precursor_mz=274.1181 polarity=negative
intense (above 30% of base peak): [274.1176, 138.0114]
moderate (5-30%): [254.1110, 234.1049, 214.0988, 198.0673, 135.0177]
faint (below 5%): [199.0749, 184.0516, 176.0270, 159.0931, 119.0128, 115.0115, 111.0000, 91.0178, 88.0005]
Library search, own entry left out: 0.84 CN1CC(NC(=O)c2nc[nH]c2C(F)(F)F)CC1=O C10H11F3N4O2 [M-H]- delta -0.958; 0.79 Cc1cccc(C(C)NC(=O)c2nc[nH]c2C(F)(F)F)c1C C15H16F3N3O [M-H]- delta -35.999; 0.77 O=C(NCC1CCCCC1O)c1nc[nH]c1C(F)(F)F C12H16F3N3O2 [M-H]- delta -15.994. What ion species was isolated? [M-H]-. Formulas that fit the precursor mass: C9H17F4N3O2 (-1.1 ppm), C12H16F3N3O (+3.0 ppm), C11H21ClF3NO (-3.6 ppm), C10H13N9O (+3.9 ppm), C12H19F2N3S (-5.1 ppm); 16 CHNOPSFCl formulas within 10 ppm. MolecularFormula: C12H16F3N3O. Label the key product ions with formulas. 254.1110 C12H14F2N3O-, 234.1049 C12H13FN3O-, 138.0114 C5HFN3O-. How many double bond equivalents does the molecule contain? 5. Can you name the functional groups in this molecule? amide, imidazole, trifluoromethyl. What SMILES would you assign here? CC1(C)CCC(NC(=O)c2nc[nH]c2C(F)(F)F)C1. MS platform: Bruker timsTOF Pro 2. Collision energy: 20/40/60 eV combined. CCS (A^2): 164.2.
